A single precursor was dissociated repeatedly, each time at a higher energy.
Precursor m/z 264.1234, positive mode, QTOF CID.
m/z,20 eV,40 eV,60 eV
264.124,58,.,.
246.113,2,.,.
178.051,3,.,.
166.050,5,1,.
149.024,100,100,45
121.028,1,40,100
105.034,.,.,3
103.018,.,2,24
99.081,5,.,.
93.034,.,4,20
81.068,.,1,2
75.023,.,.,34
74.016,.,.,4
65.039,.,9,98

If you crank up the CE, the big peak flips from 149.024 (C8H5O3+) to 121.028 (C7H5O2+).
Adduct: [M+H]+
Formula: C14H17NO4
Smiles: CC1(CNC(=O)c2ccc(C(=O)O)cc2)CCOC1
